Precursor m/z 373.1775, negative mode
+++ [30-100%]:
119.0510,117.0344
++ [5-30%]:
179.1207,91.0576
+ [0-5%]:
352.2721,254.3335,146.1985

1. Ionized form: [M+HCOO]-
2. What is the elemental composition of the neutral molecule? C19H24N2O3
3. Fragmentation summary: 179.1207 C10H15N2O-; 119.0510 C8H7O-; 117.0344 C8H5O-; 91.0576 C7H7-
4. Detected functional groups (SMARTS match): urea; benzene ring; furan
5. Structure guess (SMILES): O=C(NCc1coc2ccccc12)NC1CCOC2(CCCC2)C1
6. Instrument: Bruker timsTOF Pro 2
7. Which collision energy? 60 eV
8. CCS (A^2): 194.9
